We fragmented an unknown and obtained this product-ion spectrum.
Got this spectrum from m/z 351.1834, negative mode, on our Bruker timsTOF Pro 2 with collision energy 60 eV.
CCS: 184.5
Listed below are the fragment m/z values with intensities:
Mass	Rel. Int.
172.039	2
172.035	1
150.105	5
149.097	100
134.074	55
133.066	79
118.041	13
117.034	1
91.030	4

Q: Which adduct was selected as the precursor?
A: [M-H]-
Q: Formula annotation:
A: C20H24N4O2
Q: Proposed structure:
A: N(Cc1nnc2ccccn12)C(=O)C(C)Oc1cccc(C(C)(C)C)c1
